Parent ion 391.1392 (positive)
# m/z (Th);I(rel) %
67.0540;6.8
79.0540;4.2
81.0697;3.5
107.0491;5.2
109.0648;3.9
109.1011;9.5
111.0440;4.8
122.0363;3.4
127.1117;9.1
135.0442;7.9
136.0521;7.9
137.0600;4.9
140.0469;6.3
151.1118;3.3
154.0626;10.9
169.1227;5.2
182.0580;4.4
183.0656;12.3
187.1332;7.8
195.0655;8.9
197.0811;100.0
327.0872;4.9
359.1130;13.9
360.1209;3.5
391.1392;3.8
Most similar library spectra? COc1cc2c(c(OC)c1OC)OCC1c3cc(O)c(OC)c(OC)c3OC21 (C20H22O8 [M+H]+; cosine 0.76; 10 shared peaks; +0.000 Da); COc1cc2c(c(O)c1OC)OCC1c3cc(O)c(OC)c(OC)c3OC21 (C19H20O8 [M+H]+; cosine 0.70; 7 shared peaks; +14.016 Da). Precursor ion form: [M+H]+. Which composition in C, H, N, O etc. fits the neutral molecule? C20H22O8. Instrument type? Orbitrap ID-X. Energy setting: merged NCE 15/20/60.
